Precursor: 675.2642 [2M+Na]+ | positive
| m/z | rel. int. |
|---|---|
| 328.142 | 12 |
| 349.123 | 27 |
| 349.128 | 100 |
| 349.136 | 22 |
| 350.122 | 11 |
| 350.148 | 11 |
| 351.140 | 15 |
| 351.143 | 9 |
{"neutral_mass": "326.1379", "formula": "C17H18N4O3", "instrument": "Bruker timsTOF Pro 2", "collision_energy": "40 eV", "ccs": "249.5"}
